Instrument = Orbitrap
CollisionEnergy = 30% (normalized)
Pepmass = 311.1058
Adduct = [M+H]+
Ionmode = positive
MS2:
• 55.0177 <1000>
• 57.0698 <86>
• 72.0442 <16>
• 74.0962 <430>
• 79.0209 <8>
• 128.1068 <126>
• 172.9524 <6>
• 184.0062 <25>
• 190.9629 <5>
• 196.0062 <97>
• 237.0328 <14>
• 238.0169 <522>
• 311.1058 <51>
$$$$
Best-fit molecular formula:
C14H18N2O4S
Top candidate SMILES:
CC(C)CNC(=O)CCN1C(=O)c2ccccc2S1(=O)=O
